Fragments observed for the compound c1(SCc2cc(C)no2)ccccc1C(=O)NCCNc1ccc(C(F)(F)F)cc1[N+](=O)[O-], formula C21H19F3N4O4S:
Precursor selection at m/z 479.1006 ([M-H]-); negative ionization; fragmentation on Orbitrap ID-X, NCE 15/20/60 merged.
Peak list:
201.0279|100,189.0280|63,181.0215|56,479.0994|45,382.0468|41,185.0329|34,212.0438|27,150.0017|27,213.0278|19,348.0412|17,
172.0249|15,200.0200|15,210.0281|14,152.0184|14,248.0647|13,314.0537|13
